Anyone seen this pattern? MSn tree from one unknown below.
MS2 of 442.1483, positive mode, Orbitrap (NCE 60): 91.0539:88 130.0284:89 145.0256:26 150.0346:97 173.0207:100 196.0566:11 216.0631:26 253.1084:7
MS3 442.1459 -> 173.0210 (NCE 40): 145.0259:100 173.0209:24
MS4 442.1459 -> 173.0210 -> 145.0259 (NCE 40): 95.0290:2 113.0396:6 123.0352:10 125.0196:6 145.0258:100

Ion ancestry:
C22H19F3N5O2+ -(C14H15N5O)-> C8H4F3O+ -(CO)-> C7H4F3+
Adduct: [M+H]+
Formula: C22H18F3N5O2
Smiles: O=C(NCCn1ncc2c(=O)n(Cc3ccccc3)cnc21)c1ccccc1C(F)(F)F
